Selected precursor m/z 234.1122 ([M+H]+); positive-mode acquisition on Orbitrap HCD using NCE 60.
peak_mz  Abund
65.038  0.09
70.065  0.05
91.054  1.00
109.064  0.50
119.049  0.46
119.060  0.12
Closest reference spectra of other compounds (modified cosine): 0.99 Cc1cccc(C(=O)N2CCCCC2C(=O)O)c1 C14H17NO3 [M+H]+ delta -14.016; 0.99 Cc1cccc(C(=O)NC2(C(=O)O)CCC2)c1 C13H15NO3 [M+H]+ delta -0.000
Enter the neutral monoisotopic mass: 233.1052
Determine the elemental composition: C13H15NO3
What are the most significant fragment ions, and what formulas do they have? 119.049 C8H7O+, 91.054 C7H7+, 65.038 C5H5+
To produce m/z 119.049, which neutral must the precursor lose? C5H9NO2
Canonical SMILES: Cc1cccc(C(=O)N2CCCC2C(=O)O)c1
